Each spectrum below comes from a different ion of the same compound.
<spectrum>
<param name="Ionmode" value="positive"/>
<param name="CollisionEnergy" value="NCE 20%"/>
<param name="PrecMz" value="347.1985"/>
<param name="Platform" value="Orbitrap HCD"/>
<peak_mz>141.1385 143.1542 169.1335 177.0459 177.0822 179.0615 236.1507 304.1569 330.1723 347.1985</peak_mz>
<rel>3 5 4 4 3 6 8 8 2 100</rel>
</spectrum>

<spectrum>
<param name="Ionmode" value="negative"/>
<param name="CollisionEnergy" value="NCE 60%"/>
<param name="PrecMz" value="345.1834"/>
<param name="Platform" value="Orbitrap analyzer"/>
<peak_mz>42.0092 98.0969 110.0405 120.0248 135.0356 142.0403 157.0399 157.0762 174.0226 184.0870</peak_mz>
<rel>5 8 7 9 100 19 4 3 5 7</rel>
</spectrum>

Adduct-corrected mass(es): 346.1912 from 347.1985 as [M+H]+, 346.1907 from 345.1834 as [M-H]-.
Suggest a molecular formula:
C17H23FN6O
Fragment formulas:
from the [M+H]+ precursor, 304.1569 C15H19FN5O+; 236.1507 C11H18N5O+; 169.1335 C9H17N2O+; 143.1542 C8H19N2+
Putative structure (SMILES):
CC(C)CN1CCN(C(=O)c2n[nH]nc2Nc2ccccc2F)CC1
